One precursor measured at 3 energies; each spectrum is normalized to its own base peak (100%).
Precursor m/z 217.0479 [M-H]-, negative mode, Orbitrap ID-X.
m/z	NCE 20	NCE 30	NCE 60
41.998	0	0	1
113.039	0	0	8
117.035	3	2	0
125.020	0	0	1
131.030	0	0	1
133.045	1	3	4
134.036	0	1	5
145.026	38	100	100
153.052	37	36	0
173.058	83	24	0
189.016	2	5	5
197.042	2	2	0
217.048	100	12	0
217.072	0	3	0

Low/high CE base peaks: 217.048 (C10H8F3O2-) / 145.026 (C7H4F3-).
{"formula": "C10H9F3O2", "smiles": "FC(F)(F)c1ccc(CCC(=O)O)cc1"}
